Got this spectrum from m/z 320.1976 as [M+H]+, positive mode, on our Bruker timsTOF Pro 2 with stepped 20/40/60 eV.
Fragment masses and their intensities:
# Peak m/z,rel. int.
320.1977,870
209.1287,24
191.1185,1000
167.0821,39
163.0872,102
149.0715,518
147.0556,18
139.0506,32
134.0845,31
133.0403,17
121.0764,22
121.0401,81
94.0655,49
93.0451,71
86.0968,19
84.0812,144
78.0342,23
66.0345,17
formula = C17H25N3O3
smiles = CCCN(CC)c1ccc(C(=O)OCC(=O)N2CCCC2)cn1
